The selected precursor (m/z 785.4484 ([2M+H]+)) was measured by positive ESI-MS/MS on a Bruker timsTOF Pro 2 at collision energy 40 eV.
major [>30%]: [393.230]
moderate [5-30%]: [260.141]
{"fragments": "393.230 C23H29N4O2+; 260.141 C14H18N3O2+", "formula": "C23H28N4O2", "smiles": "Cc1c(C)cccc1N1CC(C(=O)N2CCN(Cc3ccncc3)CC2)CC1=O"}
